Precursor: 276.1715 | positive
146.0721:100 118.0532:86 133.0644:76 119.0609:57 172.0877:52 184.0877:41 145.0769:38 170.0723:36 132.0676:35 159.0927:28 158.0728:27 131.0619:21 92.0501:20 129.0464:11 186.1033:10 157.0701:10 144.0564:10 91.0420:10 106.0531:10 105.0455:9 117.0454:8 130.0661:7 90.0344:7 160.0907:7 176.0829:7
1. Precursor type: [M+H]+
2. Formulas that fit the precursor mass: C13H26NO3P (-2.9 ppm), C15H21N3O2 (+3.1 ppm), C10H21F4N3O (+7.8 ppm), C12H25N3O2S (-9.2 ppm); 9 CHNOPSFCl formulas within 10 ppm
3. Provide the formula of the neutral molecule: C15H21N3O2
4. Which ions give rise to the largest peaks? 146.0721 C8H8N3+; 119.0609 C7H7N2+; 118.0532 C7H6N2+
5. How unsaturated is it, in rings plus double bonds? 7
6. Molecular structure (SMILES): COCC1CN(c2nc3ccccc3[nH]2)CC(C)(C)O1
7. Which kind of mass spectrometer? Bruker timsTOF Pro 2
8. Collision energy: 60 eV
9. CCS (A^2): 163.6
